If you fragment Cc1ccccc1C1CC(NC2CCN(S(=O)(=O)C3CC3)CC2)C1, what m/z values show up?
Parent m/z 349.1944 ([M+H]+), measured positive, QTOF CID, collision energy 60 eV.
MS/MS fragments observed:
77.0386   109 [C6H5+] | 79.0543   98 [C6H7+] | 91.0545   352 [C7H7+] | 103.0543   105 [C8H7+] | 105.0701   1000 [C8H9+] |
115.0546   406 [C9H7+] | 117.0701   304 [C9H9+] | 128.0626   243 [C10H8+] | 129.0704   408 [C10H9+] | 130.0782   629 [C10H10+] |
143.0863   86 [C11H11+] | 145.1015   150 [C11H13+]
Ion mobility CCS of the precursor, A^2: 182.1
